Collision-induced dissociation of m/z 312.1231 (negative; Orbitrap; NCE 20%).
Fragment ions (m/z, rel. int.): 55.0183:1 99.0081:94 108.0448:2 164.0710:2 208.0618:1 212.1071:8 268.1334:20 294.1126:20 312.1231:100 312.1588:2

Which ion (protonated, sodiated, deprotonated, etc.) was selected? [M-H]-. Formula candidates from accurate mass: C19H20FNS (+1.0 ppm), C9H18F3N7S (+2.3 ppm), C18H19NO4 (-3.3 ppm), C10H21ClFN5O3 (-4.2 ppm); 19 CHNOPSFCl formulas within 5 ppm. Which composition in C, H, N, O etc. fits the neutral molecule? C18H19NO4. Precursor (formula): C18H18NO4-. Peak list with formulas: 294.1126 C18H16NO3-; 268.1334 C17H18NO2-; 212.1071 C14H14NO-; 99.0081 C4H3O3-. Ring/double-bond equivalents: 10. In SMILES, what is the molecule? c1(OCCc2ccccc2)cccc(NC(=O)CCC(=O)O)c1.
